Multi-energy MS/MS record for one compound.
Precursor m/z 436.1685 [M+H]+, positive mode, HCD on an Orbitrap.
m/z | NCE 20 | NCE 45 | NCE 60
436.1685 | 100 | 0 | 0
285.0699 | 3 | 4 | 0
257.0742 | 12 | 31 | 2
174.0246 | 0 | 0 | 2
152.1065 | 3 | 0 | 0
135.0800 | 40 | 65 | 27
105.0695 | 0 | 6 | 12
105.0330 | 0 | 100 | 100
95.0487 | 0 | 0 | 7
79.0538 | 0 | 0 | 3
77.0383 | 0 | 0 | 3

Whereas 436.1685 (C24H26N3O3S+) is the most intense fragment under gentle conditions, 105.0330 (C7H5O+) prevails under harsh ones.
Fragments	257.0742 C14H13N2OS+; 135.0800 C9H11O+; 105.0695 C8H9+; 105.0330 C7H5O+
Formula	C24H25N3O3S
Smiles	COc1ccccc1CCNC(=O)C1CCCc2sc(NC(=O)c3ccccc3)nc21
